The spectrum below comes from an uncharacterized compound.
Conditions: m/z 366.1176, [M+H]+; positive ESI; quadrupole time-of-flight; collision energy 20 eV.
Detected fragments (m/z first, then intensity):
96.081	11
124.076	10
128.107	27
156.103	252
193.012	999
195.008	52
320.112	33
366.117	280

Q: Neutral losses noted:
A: CH2O2 (formic acid (or H2O + CO)) to 320.112
Q: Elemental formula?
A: C18H20FNO4S
Q: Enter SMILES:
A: COCC1(C(=O)O)CCN(C(=O)c2sc3cc(F)ccc3c2C)CC1
